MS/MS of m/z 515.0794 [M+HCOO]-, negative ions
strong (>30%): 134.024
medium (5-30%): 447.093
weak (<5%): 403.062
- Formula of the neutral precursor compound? C20H12F6N4O3
- Elemental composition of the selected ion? C21H13F6N4O5-
- Major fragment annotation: 134.024 C7H4NO2-
- Notes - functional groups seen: amide, benzene ring, furan, pyrazole, trifluoromethyl
- Candidate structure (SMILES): O=C(Nc1cnn(Cc2ccc(C(F)(F)F)cc2C(F)(F)F)c1)c1cc(-c2ccco2)on1
- Name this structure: Ceapin-A7
- Instrument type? Orbitrap ID-X
- Energy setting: NCE 20
